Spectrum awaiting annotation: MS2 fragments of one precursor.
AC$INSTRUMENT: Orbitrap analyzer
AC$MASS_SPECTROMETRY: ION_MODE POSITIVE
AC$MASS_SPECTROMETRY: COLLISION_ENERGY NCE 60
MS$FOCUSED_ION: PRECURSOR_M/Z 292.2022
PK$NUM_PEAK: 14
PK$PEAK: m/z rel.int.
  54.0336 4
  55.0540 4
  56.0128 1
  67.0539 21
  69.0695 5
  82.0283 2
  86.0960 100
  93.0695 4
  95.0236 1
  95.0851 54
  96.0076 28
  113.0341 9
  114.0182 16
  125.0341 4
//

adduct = [M+H]+
formula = C16H25N3O2
smiles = O=C(NCC1(N2CCCCC2)CCCCC1)c1ccon1
